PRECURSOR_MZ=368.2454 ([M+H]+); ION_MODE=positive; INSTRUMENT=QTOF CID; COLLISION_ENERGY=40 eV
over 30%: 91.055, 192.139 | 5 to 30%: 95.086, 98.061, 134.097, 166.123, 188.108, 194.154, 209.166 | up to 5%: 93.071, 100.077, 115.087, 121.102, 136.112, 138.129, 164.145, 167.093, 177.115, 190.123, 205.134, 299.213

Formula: C21H29N5O
Smiles: O=C(CCn1ccnn1)N1CCN(Cc2ccccc2)C2(CCCCC2)C1
Name: 1-{1-benzyl-1,4-diazaspiro[5.5]undecan-4-yl}-3-(1H-1,2,3-triazol-1-yl)propan-1-one
